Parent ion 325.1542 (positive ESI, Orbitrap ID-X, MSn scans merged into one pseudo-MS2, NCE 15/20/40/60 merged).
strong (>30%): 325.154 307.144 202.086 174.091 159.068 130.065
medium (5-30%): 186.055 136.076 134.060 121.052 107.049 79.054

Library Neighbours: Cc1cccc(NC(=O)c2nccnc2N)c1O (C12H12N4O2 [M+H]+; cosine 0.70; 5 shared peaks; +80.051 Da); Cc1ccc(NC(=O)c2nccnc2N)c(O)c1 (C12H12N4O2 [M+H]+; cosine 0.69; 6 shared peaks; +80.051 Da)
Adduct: [M+H]+
Candidate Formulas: C9H18F2N8O3 (-0.2 ppm), C7H20F4N8S (+0.5 ppm), C19H20N2O3 (-1.4 ppm), C12H17FN8O2 (+3.3 ppm); 22 CHNOPSFCl formulas within 5 ppm
Formula: C19H20N2O3
Smiles: COc1ccccc1NC1C=CC(=O)C1Nc1ccccc1OC
